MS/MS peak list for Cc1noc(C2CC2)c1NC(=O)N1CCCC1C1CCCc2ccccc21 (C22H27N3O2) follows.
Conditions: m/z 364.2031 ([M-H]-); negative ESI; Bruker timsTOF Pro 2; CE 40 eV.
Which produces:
164.0592 999 C8H8N2O2-
96.0466 301 C5H6NO-
198.1292 299 C14H16N-
149.0343 238 C7H5N2O2-
163.0520 178 C8H7N2O2-
139.0513 173 C6H7N2O2-
323.1808 91
131.0864 73 C10H11-
124.0412 62
137.0712 56 C7H9N2O-
149.0400 42
165.0721 38
136.0872 30 C7H10N3-
121.0403 29 C6H5N2O-
106.0307 28 C6H4NO-
165.0671 21 C8H9N2O2-
226.1252 21 C15H16NO-
Collision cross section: 194.0
